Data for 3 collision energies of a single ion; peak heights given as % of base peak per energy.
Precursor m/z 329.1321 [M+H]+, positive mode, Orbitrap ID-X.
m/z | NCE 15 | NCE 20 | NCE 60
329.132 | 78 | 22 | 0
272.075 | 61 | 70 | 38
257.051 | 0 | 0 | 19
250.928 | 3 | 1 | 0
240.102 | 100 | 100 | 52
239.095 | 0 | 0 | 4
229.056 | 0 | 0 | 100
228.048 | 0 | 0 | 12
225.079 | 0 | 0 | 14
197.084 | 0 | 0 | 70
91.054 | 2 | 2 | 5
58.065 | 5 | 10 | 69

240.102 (C15H14NO2+) rules the low-energy spectrum, and 229.056 (C13H11NOS+) rules the high-energy one.
Formula	C18H20N2O2S
Class	Benzoquinolines
Smiles	COc1ccc2nc3ccc(OC)cc3c(SCCCN)c2c1
